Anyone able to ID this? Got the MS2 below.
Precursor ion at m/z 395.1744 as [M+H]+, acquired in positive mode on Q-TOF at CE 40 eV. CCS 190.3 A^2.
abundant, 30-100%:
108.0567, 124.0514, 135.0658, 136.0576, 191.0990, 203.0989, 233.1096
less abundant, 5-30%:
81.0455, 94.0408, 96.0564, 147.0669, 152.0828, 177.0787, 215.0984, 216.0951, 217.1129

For [M+H]+ the neutral molecule weighs 395.1744 - 1.0073 = 394.1671.
Candidates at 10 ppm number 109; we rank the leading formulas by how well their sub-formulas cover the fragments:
C19H19FN8O +1.4 ppm, 100%
C16H20F2N8O2 -1.5 ppm, 100%
C12H27N8O3PS +1.7 ppm, 100%
No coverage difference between C19H19FN8O and C16H20F2N8O2 was observed; formula = C19H19FN8O (+1.4 ppm, RDBE 14).
Major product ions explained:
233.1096 C13H14FN2O+, loss of C6H6N6
217.1129 C13H14FN2+, loss of C6H6N6O
216.0951 C12H11FN3+, loss of C7H9N5O
215.0984 C13H12FN2+, loss of C6H8N6O
203.0989 C12H12FN2+, loss of C7H8N6O
191.0990 C11H12FN2+, loss of C8H8N6O
The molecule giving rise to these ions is Cc1nn(-c2ccccc2F)c(C)c1C1COCCN1c1nccn2nnnc12 (C19H19FN8O).
